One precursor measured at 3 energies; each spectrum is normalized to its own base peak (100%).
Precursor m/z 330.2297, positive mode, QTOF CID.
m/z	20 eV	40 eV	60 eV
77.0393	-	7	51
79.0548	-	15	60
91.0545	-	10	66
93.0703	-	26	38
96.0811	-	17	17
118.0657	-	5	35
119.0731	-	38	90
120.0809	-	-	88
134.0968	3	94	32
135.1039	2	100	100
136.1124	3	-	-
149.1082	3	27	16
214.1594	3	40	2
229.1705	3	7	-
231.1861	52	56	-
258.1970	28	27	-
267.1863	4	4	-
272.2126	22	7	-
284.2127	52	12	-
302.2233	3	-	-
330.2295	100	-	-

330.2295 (C18H28N5O+) dominates at low energy and 135.1039 (C9H13N+) at high energy.
{"adduct": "[M+H]+", "fragments": "231.1861 C15H23N2+; 214.1594 C15H20N+; 149.1082 C9H13N2+; 135.1039 C9H13N+; 134.0968 C9H12N+; 120.0809 C8H10N+; 119.0731 C8H9N+; 118.0657 C8H8N+", "formula": "C18H27N5O", "name": "{1-[(1R,2S)-2-({[6-(propan-2-yl)pyridin-2-yl]methyl}amino)cyclohexyl]-1H-1,2,3-triazol-4-yl}methanol", "smiles": "CC(C)c1cccc(CNC2CCCCC2n2cc(CO)nn2)n1"}
